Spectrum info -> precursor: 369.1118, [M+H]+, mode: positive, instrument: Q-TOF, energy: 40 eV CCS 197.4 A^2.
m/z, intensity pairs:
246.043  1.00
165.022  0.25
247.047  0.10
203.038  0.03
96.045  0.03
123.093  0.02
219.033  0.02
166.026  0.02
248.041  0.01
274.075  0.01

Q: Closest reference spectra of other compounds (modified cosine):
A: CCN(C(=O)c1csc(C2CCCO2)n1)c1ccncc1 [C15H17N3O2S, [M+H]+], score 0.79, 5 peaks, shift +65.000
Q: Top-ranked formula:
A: C19H17ClN4O2
Q: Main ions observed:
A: 246.043 C12H9ClN3O+, 203.038 C11H8ClN2+, 165.022 C8H6ClN2+, 96.045 C5H6NO+
Q: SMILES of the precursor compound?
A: CCN(C(=O)C1CC(=O)N(c2ccc(C#N)c(Cl)c2)C1)c1ccncc1
